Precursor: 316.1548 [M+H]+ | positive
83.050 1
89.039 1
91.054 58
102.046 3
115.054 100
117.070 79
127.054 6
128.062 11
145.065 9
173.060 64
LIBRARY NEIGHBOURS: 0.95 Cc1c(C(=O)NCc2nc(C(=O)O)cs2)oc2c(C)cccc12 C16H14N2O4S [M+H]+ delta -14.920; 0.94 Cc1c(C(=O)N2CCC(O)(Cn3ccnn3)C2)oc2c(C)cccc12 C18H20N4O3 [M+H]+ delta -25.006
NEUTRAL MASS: 315.1471
CANDIDATE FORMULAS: C18H21NO4 (+1.5 ppm), C12H27Cl2N3O2 (-1.6 ppm), C13H21F4NO3 (+5.6 ppm); 35 CHNOPSFCl formulas within 10 ppm
FORMULA: C18H21NO4
FRAGMENTS: 173.060 C11H9O2+; 128.062 C10H8+; 117.070 C9H9+; 115.054 C9H7+; 91.054 C7H7+
GROUPS: amide, benzene ring, morpholine, furan
SMILES: Cc1c(C(=O)N2CCOC3COCCC32)oc2c(C)cccc12
NAME: rac-(4aR,8aR)-1-(3,7-dimethyl-1-benzofuran-2-carbonyl)-octahydropyrano[3,4-b][1,4]oxazine
INSTRUMENT: Bruker timsTOF Pro 2
COLLISION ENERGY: 60 eV
CCS: 172.1
